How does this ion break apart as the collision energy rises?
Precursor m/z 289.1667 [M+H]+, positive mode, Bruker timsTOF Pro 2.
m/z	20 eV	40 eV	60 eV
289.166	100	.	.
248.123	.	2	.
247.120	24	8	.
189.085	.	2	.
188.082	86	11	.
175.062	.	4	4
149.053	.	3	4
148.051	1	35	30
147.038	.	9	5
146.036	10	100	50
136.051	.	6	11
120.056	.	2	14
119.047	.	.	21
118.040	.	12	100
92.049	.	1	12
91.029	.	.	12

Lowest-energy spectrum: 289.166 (C15H21N4O2+) on top. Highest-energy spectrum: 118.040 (C6H4N3+) on top.
Question: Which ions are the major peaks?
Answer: 247.120 C12H15N4O2+, 188.082 C10H10N3O+, 148.051 C7H6N3O+, 146.036 C7H4N3O+, 120.056 C6H6N3+, 118.040 C6H4N3+, 92.049 C6H6N+
Question: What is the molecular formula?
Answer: C15H20N4O2
Question: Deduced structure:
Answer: CC(C)n1ncc2cc(C(=O)NCC3CCOC3)cnc21
